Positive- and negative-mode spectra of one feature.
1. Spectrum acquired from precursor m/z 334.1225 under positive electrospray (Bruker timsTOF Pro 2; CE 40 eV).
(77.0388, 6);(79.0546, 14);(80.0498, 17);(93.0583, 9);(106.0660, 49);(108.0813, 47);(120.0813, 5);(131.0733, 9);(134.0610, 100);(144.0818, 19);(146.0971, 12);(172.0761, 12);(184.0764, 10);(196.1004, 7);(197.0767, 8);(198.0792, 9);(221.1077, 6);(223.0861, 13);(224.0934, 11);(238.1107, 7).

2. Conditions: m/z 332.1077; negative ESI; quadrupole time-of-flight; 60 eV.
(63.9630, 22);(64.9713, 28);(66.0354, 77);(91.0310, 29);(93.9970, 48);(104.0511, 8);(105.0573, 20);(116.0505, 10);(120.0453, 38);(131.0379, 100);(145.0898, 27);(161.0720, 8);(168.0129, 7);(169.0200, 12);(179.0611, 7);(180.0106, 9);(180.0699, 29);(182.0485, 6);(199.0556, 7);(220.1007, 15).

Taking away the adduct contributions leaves 333.1152 from 334.1225 as [M+H]+, 333.1150 from 332.1077 as [M-H]-.
Empirical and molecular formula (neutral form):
C16H19N3O3S
Exercise: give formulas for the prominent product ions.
from the [M-H]- precursor, 131.0379 C8H5NO-; 120.0453 C7H6NO-; 93.9970 CH4NO2S-; 91.0310 C5H3N2-; 66.0354 C4H4N-
Can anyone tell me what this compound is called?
1-cyclopropyl-N-[2-methyl-5-(methylsulfamoyl)phenyl]-1H-pyrrole-2-carboxamide
Proposed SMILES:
CNS(=O)(=O)c1ccc(C)c(NC(=O)c2cccn2C2CC2)c1
